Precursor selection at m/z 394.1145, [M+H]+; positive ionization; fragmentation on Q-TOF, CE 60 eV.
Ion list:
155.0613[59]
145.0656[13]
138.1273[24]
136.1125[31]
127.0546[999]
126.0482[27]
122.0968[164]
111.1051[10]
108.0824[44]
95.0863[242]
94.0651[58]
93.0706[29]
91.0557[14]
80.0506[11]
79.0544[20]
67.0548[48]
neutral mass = 393.1069
precursor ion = C19H24NO4S2+
fragments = 127.0546 C10H7+; 122.0968 C8H12N+; 108.0824 C7H10N+; 95.0863 C7H11+; 67.0548 C5H7+
formula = C19H23NO4S2
rdbe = 9
groups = sulfonamide, benzene ring
name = 4-(naphthalene-2-sulfonyl)-1lambda6-thia-4-azaspiro[5.5]undecane-1,1-dione
smiles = c12ccccc1ccc(S(=O)(=O)N1CCS(=O)(=O)C3(CCCCC3)C1)c2
